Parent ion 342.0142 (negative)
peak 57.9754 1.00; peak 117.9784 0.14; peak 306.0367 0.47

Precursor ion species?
[M+Cl]-
neutral_monoisotopic_mass:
307.0449
Candidate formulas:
C13H13N3O2S2 (-0.4 ppm), C9H16ClF2NO4S (-2.8 ppm), C13H8ClF2N5 (+3.8 ppm), C15H14ClNO2S (+4.6 ppm); 35 CHNOPSFCl formulas within 5 ppm
What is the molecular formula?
C13H13N3O2S2
Structural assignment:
O=c1[nH]c2ccccc2c(=O)n1CCSC1=NCCS1
Identity:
3-[2-(4,5-dihydro-1,3-thiazol-2-ylsulfanyl)ethyl]-2,4(1H,3H)-quinazolinedione
Instrument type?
Orbitrap ID-X, MSn scans merged into one pseudo-MS2
Which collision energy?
NCE 15/20/40/60 merged
